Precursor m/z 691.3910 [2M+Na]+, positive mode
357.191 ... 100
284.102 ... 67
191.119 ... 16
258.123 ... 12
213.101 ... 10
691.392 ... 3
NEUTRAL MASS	334.2005
FORMULA	C17H26N4O3
FRAGMENTS	284.102 C13H15N3NaO3+, 258.123 C14H16N3O2+, 213.101 C11H14N2NaO+, 191.119 C11H15N2O+
SMILES	Cc1cccc(N(CCC(N)=O)CC(=O)NC(=O)NC(C)(C)C)c1
INSTRUMENT	Bruker timsTOF Pro 2
COLLISION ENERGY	stepped 20/40/60 eV
CCS	270.5
